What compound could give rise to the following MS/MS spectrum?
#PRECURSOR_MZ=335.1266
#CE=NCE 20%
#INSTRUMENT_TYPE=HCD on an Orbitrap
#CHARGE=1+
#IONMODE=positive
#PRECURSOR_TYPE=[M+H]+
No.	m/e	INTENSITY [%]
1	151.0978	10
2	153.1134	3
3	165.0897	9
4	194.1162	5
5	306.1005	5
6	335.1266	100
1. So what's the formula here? C16H19ClN4O2
2. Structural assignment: Cc1cc(Cl)ccc1OCC(=O)Nc1cn[nH]c1C1CCNC1
